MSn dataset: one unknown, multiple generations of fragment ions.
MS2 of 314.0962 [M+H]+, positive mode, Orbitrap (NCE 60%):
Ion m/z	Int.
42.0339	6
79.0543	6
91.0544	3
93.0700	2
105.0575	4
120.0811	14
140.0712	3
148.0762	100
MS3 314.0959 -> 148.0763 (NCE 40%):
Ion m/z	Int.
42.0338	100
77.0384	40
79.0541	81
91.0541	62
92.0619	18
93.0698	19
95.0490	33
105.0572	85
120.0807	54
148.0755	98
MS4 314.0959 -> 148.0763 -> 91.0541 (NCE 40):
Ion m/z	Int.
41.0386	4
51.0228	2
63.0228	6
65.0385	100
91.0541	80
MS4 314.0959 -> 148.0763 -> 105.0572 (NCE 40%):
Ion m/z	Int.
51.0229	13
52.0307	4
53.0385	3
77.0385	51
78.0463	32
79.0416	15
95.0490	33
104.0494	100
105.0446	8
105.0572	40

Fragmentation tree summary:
C16H16N3O2S+ -(C7H6N2OS)-> C9H10NO+ -(C2H3NO)-> C7H7+
C16H16N3O2S+ -(C7H6N2OS)-> C9H10NO+ -(C2H3O)-> C7H7N+
formula	C16H15N3O2S
smiles	CN(C)c1ccc(C(=O)Nc2cc(-c3cccs3)no2)cc1
name	4-(DIMETHYLAMINO)-N-[3-(THIOPHEN-2-YL)-1,2-OXAZOL-5-YL]BENZAMIDE
